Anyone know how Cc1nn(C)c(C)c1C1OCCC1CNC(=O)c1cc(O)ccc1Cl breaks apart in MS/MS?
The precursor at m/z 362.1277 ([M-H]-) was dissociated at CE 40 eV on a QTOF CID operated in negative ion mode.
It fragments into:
118.029;999,
126.995;382,
136.041;553,
137.071;645,
188.072;341,
296.140;319,
326.151;692,
362.130;669
Collision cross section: 183.1
